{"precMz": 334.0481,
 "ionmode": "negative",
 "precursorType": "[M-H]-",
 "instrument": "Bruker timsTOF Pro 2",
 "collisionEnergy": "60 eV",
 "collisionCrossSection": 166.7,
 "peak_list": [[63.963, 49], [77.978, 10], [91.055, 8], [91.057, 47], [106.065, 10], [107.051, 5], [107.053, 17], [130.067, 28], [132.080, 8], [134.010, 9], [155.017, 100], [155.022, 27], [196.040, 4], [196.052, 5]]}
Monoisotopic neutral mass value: 335.0551
Provide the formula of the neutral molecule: C12H12F3N3O3S
Fragment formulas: 155.017 C7H7O2S-; 91.055 C7H7-; 63.963 O2S-
Candidate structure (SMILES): S(=O)(=O)(NC(C)c1nc(C(F)(F)F)no1)c1ccc(C)cc1
